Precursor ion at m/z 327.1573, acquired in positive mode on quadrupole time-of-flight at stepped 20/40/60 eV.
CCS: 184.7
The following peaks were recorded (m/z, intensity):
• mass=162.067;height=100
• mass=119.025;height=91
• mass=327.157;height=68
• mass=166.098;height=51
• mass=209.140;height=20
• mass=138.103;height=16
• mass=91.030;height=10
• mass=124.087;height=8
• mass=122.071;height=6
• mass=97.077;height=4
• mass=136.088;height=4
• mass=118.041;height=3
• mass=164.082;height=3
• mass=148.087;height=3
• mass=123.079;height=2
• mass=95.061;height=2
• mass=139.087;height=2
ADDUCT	[M+H]+
FORMULA	C16H18N6O2
SMILES	CN(C)c1nccc(C2CN(C(=O)c3c[nH]c(C#N)c3)CCO2)n1
